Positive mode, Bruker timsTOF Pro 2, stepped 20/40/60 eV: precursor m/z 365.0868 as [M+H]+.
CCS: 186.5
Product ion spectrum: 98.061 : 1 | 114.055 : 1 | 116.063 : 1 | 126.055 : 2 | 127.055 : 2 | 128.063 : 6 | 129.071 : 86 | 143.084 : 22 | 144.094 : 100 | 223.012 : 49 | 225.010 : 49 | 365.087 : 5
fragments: 223.012 C11H12Br+, 144.094 C11H12+, 129.071 C10H9+, 128.063 C10H8+
formula: C17H21BrN2O2
rdbe: 8
name: N-(4-bromo-2,2-dimethyl-2,3-dihydro-1H-inden-1-yl)-6-oxopiperidine-3-carboxamide
smiles: CC1(C)Cc2c(Br)cccc2C1NC(=O)C1CCC(=O)NC1
